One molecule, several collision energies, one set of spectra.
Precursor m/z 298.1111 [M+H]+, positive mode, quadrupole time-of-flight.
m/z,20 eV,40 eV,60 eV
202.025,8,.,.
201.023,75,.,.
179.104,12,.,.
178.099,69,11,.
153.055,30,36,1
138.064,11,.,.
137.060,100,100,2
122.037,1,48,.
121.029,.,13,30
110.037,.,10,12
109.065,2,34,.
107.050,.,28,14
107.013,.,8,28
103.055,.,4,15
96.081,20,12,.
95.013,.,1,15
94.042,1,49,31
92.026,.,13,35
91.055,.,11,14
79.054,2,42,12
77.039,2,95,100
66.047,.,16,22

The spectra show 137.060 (C8H9O2+) as the strongest signal at low energy, with 77.039 (C6H5+) taking its place at high energy.
Q: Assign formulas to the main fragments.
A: 201.023 C8H9O4S+, 137.060 C8H9O2+, 122.037 C7H6O2+, 121.029 C7H5O2+, 109.065 C7H9O+, 107.050 C7H7O+, 96.081 C6H10N+, 94.042 C6H6O+
Q: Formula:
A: C14H19NO4S
Q: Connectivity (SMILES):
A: C=CCN(CC=C)S(=O)(=O)c1ccc(OC)c(OC)c1
